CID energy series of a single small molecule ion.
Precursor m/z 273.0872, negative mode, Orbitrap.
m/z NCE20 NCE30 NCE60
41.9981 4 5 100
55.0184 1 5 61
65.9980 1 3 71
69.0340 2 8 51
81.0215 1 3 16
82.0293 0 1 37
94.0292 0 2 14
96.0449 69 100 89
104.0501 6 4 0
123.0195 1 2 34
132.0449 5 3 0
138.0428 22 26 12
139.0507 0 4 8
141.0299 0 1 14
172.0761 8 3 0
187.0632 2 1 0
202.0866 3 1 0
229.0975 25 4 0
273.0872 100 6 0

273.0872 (C14H13N2O4-) is most intense at low collision energy but is overtaken by 41.9981 (CNO-) at high collision energy.
Q: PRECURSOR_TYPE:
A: [M-H]-
Q: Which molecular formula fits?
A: C14H14N2O4
Q: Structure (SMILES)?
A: c1(CNC(=O)c2c(C)noc2C)cccc(C(=O)O)c1
